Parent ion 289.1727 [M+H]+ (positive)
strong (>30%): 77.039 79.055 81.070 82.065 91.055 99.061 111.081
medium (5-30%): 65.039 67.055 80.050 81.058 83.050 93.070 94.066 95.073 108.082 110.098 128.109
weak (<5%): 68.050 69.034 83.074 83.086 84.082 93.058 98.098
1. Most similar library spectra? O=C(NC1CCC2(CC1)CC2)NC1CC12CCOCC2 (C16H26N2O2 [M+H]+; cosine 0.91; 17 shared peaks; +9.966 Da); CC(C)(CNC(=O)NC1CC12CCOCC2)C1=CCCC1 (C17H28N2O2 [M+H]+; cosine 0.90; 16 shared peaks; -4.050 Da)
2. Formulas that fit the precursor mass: C14H22F2N2O2 (+1.7 ppm), C19H25Cl (+3.3 ppm), C7H19F3N8O (+7.1 ppm); 14 CHNOPSFCl formulas within 10 ppm
3. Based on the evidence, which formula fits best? C14H22F2N2O2
4. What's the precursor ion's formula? C14H23F2N2O2+
5. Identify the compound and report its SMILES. O=C(NC1CCC(F)(F)CC1)NC1CC12CCOCC2
6. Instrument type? Bruker timsTOF Pro 2
7. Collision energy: 60 eV
8. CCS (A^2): 168.7
